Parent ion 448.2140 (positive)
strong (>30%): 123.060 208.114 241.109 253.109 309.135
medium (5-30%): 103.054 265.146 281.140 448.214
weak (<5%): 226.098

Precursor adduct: [M+H]+
Neutral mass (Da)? 447.2071
What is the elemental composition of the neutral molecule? C25H26FN5O2
Annotate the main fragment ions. 309.135 C17H17N4O2+, 253.109 C14H13N4O+, 241.109 C13H13N4O+, 208.114 C12H15FNO+, 123.060 C8H8F+
Deduced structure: Cc1ccc(-n2cc3c(C)nn(CCCC(=O)NCCc4ccc(F)cc4)c(=O)c3n2)cc1
Proper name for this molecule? K-Ras-PDEdelta-IN-1
Which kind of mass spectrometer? Orbitrap ID-X
CE: NCE 20/30/60 merged
